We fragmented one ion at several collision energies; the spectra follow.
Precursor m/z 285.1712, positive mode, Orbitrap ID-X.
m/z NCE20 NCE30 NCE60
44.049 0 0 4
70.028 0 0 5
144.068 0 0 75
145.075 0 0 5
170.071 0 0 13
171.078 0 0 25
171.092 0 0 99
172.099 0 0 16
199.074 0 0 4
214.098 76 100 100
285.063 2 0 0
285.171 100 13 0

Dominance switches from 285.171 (C16H21N4O+) to 214.098 (C12H12N3O+) across the collision energy range.
1. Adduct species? [M+H]+
2. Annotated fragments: 214.098 C12H12N3O+; 172.099 C11H12N2+; 171.092 C11H11N2+; 171.078 C10H9N3+; 170.071 C10H8N3+; 144.068 C9H8N2+
3. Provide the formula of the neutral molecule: C16H20N4O
4. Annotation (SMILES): N1(C(=O)NC(C)c2ccc(-n3ccnc3)cc2)CCCC1
